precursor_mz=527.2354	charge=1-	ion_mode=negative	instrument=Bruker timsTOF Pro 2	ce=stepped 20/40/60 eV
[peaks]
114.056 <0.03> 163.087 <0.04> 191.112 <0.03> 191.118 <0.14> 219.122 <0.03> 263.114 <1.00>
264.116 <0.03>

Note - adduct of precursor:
[2M-H]-
Give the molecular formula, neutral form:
C12H16N4O3
Assigned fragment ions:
263.114 C12H15N4O3-; 114.056 C5H8NO2-
Give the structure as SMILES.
O=C(O)C1CCCN1C(=O)Cn1cc(C2CC2)nn1
